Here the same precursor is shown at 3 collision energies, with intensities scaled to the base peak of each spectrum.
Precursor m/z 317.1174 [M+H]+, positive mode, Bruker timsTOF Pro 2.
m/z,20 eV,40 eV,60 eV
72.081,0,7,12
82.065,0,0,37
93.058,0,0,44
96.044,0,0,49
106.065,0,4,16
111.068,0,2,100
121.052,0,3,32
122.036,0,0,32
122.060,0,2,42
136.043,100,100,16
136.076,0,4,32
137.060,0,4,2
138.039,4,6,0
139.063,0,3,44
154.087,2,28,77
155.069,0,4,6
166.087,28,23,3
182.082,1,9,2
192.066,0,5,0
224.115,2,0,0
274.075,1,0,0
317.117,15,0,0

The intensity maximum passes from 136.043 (C4H10NO2S+) at low energy to 111.068 (C6H9NO+) at high energy.
From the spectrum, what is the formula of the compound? C13H20N2O5S
Q: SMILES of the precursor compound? O(C)c1cc(NC(=O)CN(C)S(=O)(=O)CC)cc(OC)c1
